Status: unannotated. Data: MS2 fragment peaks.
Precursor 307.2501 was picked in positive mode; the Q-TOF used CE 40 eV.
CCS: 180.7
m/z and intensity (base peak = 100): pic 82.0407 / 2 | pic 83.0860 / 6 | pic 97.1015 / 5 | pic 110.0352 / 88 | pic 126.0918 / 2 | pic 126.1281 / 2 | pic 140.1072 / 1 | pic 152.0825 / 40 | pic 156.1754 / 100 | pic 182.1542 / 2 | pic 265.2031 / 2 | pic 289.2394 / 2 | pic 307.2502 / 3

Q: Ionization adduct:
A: [M+H]+
Q: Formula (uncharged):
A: C17H30N4O
Q: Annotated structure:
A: C1CN(C(=O)Nc2ccn(C(C)C)n2)CCCC1(CC)CC
